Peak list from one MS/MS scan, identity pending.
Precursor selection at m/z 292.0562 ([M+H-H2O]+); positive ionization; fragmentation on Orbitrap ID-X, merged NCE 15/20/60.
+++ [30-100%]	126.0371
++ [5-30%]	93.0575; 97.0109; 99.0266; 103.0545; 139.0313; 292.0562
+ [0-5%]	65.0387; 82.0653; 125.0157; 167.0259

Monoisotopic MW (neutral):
309.0590
Formula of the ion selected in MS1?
C15H15ClNOS+
Base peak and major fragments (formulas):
139.0313 C8H8Cl+, 126.0371 C6H8NS+, 103.0545 C8H7+
Deduce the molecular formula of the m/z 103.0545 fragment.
C8H7+
Mass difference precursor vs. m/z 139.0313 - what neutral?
C7H7NOS
Are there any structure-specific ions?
125.0157 = chlorobenzyl
What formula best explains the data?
C15H16ClNO2S
Degree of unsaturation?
8
Groups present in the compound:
amide, alcohol, benzene ring, thiophene, aryl chloride
Candidate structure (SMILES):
O=C(CCc1cccc(Cl)c1)NCC(O)c1cccs1
